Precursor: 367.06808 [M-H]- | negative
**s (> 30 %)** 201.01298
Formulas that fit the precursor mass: C12H19Cl2FN6S (+0.2 ppm), C15H14F2N4O3S (-0.3 ppm), C14H16ClF3N2O4 (+0.8 ppm), C10H23ClFN2O5PS (+4.3 ppm); 75 CHNOPSFCl formulas within 5 ppm. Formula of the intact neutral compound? C15H14F2N4O3S. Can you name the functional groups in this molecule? amide; aniline nitrogen; sulfonamide; benzene ring; pyridine; aryl fluoride. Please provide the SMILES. CN1c2ccc(F)cc2N(CCNC(=O)c2ccncc2F)S1(=O)=O. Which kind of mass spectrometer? Orbitrap ID-X. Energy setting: NCE 15%.
